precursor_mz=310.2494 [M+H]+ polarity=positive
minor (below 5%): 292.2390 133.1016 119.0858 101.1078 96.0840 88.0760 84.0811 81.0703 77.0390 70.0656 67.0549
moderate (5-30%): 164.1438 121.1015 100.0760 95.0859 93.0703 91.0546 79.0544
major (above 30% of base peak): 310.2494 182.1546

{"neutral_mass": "309.2416", "candidate_formulas": "C17H31N3O2 (+1.6 ppm), C14H32FN3O3 (-2.1 ppm), C10H28FN9O (+6.6 ppm), C15H30F3N3 (+9.5 ppm); 6 CHNOPSFCl formulas within 10 ppm", "formula": "C17H31N3O2", "fragments": "182.1546 C11H20NO+; 93.0703 C7H9+; 79.0544 C6H7+", "groups": "amide; tertiary amine; piperazine", "smiles": "CN1CCN(C(=O)CN(C)CC2CCC3(CCCC3)O2)CC1", "instrument": "Bruker timsTOF Pro 2", "collision_energy": "20/40/60 eV combined", "ccs": "178.3"}
